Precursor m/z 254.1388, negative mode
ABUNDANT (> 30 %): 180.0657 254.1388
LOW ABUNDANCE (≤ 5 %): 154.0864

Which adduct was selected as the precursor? [M-H]-
Possible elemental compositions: C7H22N5O3P (+0.2 ppm), C8H22ClN5O2 (-0.5 ppm), C14H22FNS (+1.5 ppm), C11H23F2NOS (-3.0 ppm), C13H21NO4 (-3.8 ppm)
Formula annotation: C13H21NO4
Total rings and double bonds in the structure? 4
What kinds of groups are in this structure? carboxylic acid; carbamate; piperidine
Tentative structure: CC(C)(C)OC(=O)N1CCC2(CC2)CC1C(=O)O
Instrument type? Orbitrap ID-X
Collision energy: NCE 20%
